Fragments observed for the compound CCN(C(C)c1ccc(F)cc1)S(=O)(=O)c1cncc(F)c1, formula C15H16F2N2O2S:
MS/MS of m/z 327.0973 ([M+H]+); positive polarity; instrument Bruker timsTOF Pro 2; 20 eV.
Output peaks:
S, > 30 %	205.045
M, 5–30 %	162.002, 166.103, 207.041, 327.098
W, ≤ 5 %	123.060, 203.028
